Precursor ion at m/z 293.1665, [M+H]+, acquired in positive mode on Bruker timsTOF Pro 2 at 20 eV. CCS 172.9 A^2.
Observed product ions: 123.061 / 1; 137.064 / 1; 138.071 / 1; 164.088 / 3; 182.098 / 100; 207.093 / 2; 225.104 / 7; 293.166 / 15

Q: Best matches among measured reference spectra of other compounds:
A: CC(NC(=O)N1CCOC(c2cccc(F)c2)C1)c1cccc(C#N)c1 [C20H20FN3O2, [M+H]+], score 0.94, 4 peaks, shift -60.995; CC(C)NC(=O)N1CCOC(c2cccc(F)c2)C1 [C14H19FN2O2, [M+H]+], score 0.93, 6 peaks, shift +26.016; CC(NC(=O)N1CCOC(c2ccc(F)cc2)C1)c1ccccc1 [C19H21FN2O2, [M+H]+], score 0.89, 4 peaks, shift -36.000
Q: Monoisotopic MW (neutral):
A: 292.1587
Q: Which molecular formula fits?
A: C16H21FN2O2
Q: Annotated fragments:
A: 225.104 C11H14FN2O2+; 182.098 C10H13FNO+
Q: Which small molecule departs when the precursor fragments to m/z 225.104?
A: C5H8
Q: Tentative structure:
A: O=C(NC1CCCC1)N1CCOC(c2ccc(F)cc2)C1
Q: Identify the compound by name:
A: N-cyclopentyl-2-(4-fluorophenyl)morpholine-4-carboxamide
